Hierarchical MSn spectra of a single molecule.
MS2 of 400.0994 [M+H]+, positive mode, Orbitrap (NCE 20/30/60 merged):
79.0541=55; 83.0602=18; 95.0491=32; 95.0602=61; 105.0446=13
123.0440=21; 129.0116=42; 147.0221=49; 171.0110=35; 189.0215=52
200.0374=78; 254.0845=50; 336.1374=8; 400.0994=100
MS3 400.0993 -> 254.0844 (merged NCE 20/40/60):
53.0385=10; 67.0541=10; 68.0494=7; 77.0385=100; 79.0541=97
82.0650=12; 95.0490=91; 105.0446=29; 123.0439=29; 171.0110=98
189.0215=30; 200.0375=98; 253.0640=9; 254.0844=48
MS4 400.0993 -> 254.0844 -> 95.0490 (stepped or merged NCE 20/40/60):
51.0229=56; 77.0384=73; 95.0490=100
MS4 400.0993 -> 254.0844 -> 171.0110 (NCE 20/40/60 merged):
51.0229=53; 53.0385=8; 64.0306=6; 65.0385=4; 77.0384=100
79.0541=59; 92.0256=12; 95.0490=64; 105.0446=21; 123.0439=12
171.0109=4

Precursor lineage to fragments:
C16H22N3O5S2+ -(C4H6N2O2S)-> C12H16NO3S+ -(C6H9NO2S)-> C6H7O+
C16H22N3O5S2+ -(C4H6N2O2S)-> C12H16NO3S+ -(C5H9N)-> C7H7O3S+
1. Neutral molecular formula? C16H21N3O5S2
2. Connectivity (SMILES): COc1ccccc1S(=O)(=O)N1CCC(S(=O)(=O)c2nccn2C)CC1
